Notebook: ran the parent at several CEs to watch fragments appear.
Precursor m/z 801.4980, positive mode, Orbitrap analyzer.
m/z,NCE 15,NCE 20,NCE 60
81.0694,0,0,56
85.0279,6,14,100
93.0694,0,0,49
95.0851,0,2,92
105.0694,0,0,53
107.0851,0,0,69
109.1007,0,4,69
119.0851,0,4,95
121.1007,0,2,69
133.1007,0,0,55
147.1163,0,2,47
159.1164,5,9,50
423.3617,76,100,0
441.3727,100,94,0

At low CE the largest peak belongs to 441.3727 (C30H49O2+); by high CE, 85.0279 (C4H5O2+) is largest.
Adduct	[M+H]+
Fragments	441.3727 C30H49O2+, 423.3617 C30H47O+, 159.1164 C12H15+, 147.1163 C11H15+, 133.1007 C10H13+, 121.1007 C9H13+, 119.0851 C9H11+, 109.1007 C8H13+
Formula	C42H72O14
Class	Steroids and steroid derivatives / Steroidal glycosides
Smiles	CC(CCC(O)C(C)(C)O)C1CCC2(C)C3CC=C4C(CCC(OC5OC(COC6OC(CO)C(O)C(O)C6O)C(O)C(O)C5O)C4(C)C)C3(C)C(O)CC12C
Name	Mogroside II-A2
